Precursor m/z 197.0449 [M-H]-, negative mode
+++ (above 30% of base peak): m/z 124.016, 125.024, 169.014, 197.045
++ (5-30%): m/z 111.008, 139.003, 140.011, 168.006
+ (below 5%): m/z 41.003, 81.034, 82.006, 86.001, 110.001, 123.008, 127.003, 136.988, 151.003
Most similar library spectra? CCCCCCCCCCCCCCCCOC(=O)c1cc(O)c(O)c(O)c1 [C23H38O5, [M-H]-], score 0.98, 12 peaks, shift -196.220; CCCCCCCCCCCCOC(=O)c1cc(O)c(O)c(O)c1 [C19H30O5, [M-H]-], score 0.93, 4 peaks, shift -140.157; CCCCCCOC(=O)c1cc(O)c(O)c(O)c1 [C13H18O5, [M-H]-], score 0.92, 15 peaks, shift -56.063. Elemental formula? C9H10O5. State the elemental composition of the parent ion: C9H9O5-. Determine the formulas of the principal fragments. 169.014 C7H5O5-; 125.024 C6H5O3-; 124.016 C6H4O3-. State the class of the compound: Benzoic acids and derivatives. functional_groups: ester, phenol, benzene ring. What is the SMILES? CCOC(=O)c1cc(O)c(O)c(O)c1. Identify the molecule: Ethyl gallate. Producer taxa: Terminalia chebula, Haematoxylum campechianum, Toona sinensis and 17 more. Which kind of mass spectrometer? Orbitrap ID-X. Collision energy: NCE 30%.
